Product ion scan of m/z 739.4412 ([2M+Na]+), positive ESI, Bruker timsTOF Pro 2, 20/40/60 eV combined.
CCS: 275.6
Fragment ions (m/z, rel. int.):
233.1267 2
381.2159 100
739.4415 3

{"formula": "C21H30N2O3", "fragments": "381.2159 C21H30N2NaO3+", "smiles": "O=C(COc1ccc2c(c1)CCCC2)N1CCCC1CN1CCOCC1"}
